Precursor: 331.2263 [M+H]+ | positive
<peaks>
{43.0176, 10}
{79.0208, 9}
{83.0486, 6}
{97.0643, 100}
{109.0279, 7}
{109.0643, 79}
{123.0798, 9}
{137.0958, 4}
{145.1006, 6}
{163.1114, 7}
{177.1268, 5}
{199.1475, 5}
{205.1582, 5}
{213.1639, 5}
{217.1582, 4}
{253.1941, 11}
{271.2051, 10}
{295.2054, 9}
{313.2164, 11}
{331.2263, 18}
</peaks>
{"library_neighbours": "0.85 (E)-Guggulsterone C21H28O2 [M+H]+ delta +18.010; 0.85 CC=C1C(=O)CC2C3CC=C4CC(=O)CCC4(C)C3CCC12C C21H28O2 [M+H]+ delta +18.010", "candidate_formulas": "C16H31ClN4O (+1.2 ppm), C21H30O3 (-1.4 ppm), C15H31N4O2P (+1.7 ppm); 9 CHNOPSFCl formulas within 5 ppm", "formula": "C21H30O3", "fragments": "313.2164 C21H29O2+, 271.2051 C19H27O+, 253.1941 C19H25+, 109.0643 C7H9O+, 97.0643 C6H9O+", "class": "Pregnane steroids", "np_class": "Terpenoids; Steroids; Pregnane steroids", "name": "hydroxyprogesterone", "smiles": "CC(=O)C1(O)CCC2C3CCC4=CC(=O)CCC4(C)C3CCC21C", "instrument": "Orbitrap ID-X", "collision_energy": "NCE 30%"}
